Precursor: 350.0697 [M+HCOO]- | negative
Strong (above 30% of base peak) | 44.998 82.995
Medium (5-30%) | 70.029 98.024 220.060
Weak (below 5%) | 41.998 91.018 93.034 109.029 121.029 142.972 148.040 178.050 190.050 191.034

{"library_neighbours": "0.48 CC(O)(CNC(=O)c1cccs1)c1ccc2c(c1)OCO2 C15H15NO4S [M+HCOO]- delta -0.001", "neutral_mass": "305.0722", "formula": "C15H15NO4S", "smiles": "CC(O)(CNC(=O)c1ccc2c(c1)OCO2)c1cccs1", "instrument": "Orbitrap ID-X", "collision_energy": "NCE 60"}
